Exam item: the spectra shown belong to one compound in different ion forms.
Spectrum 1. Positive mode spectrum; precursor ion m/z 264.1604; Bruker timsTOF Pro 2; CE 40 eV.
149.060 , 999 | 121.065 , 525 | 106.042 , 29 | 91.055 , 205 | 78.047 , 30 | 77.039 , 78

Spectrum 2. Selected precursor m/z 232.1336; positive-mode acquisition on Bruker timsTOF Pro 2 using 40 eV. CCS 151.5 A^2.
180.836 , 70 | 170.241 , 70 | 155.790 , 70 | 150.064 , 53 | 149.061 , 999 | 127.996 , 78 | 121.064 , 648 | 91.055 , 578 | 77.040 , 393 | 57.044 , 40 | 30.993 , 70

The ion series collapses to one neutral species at 263.1531 from 264.1604 as [M+H]+, 263.1525 from 232.1336 as [M+H-CH3OH]+.
FORMULA	C15H21NO3
FRAGMENTS	from the [M+H]+ precursor, 149.060 C9H9O2+; 121.065 C8H9O+; 91.055 C7H7+; 77.039 C6H5+
SMILES	COCC1CCC1NC(=O)c1ccc(OC)cc1C
